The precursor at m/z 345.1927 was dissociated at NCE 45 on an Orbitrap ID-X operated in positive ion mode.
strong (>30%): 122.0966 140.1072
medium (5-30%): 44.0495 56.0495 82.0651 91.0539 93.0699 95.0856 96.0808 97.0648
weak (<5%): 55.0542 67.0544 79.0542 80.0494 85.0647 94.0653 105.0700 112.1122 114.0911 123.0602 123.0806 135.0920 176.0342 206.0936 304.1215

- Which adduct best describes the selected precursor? [M+H]+
- Formulas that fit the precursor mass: C11H30ClN6O2P (-0.6 ppm), C18H24N4O3 (+1.7 ppm), C14H28F3N2O2P (+4.0 ppm); 21 CHNOPSFCl formulas within 5 ppm
- Based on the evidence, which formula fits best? C18H24N4O3
- Structural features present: amide; imide; secondary amine; urea; benzene ring; piperidine
- Top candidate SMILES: CC1(c2cccc(NC(=O)CCC3CCNCC3)c2)NC(=O)NC1=O
